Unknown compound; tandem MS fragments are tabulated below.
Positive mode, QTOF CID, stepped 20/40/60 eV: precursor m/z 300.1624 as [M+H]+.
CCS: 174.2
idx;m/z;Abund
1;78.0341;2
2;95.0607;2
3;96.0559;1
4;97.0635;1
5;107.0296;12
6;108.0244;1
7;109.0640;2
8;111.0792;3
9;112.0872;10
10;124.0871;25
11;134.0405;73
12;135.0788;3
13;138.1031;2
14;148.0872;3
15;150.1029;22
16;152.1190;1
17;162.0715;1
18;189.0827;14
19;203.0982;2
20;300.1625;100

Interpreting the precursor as [M+H]+ gives M = 300.1624 - 1.0073, i.e. 299.1551 Da.
Within 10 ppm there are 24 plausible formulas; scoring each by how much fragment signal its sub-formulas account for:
C16H18FN5 +1.7 ppm, 97%
C13H19F2N5O -2.1 ppm, 89%
C15H23ClFN3 -4.4 ppm, 48%
C11H21N7OS +7.7 ppm, 41%
C13H22FN5S -9.6 ppm, 89%
Top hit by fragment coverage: C16H18FN5 [+1.7 ppm, RDBE 10]
Fragment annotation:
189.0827 C11H10FN2+, loss of C5H9N3
150.1029 C8H12N3+, loss of C8H7FN2
134.0405 C8H5FN+, loss of C8H14N4
124.0871 C6H10N3+, loss of C10H9FN2
112.0872 C5H10N3+, loss of C11H9FN2
111.0792 C5H9N3+, loss of C11H10FN2
107.0296 C7H4F+, loss of C9H15N5
Putative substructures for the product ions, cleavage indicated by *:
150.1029 *C1CCc2nc(CC)nn2C1
134.0405 *Cc1ccc(C#N)cc1F
107.0296 *Cc1ccc(*)cc1F
Name: 4-[({2-ethyl-5H,6H,7H,8H-[1,2,4]triazolo[1,5-a]pyridin-6-yl}amino)methyl]-3-fluorobenzonitrile; Formula: C16H18FN5; SMILES: CCc1nc2n(n1)CC(NCc1ccc(C#N)cc1F)CC2
Note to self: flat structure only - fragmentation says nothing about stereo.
